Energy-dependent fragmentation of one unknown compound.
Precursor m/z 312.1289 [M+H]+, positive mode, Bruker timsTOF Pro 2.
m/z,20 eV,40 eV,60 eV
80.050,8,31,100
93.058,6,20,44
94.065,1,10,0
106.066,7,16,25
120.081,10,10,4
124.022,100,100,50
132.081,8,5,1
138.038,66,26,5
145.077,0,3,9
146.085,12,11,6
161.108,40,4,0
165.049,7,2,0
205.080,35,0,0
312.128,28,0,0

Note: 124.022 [C6H6NS+] is the top peak at low CE, replaced by 80.050 [C5H6N+] once the energy is high.
1. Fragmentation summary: 138.038 C7H8NS+, 124.022 C6H6NS+, 93.058 C6H7N+, 80.050 C5H6N+
2. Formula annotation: C16H17N5S
3. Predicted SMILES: Cc1cccc(C)c1-n1nnnc1CSCc1ccncc1
